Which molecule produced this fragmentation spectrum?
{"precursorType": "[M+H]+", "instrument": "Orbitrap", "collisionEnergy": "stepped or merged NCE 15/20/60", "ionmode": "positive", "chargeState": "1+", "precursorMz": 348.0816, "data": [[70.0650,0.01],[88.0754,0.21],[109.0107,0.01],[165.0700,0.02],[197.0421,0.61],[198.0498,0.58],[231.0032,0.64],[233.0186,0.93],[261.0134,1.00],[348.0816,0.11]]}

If [M+H]+ is correct, the neutral compound is 348.0816 - 1.0073 = 347.0743 Da.
formula_candidates=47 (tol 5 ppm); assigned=C18H18ClNO2S; error=-1.0 ppm; rdbe=10
My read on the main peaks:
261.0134 C14H10ClOS+, loss of morpholine (C4H9NO)
233.0186 C13H10ClS+, loss of C5H9NO2
231.0032 C13H8ClS+, loss of C5H11NO2
198.0498 C13H10S+, loss of C5H9ClNO2
197.0421 C13H9S+, loss of C5H10ClNO2
88.0754 C4H10NO+, loss of C14H9ClOS
It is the C18H18ClNO2S compound drawn as O=C(Cc1cc(Cl)ccc1Sc1ccccc1)N1CCOCC1.
